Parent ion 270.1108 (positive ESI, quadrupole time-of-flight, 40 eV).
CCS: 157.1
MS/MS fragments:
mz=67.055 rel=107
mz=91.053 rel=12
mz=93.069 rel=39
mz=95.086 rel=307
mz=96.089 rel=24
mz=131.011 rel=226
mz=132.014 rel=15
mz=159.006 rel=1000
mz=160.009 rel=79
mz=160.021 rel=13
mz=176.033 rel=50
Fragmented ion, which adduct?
[M+H-H2O]+
Calc. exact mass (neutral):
287.1133
What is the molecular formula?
C14H16F3NO2
Assign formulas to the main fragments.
159.006 C7H2F3O+; 131.011 C6H2F3+; 95.086 C7H11+
Calculate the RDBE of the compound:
6
Putative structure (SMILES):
O=C(NCC(O)C1CCCC1)c1cc(F)c(F)c(F)c1
Which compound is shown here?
N-(2-cyclopentyl-2-hydroxyethyl)-3,4,5-trifluorobenzamide
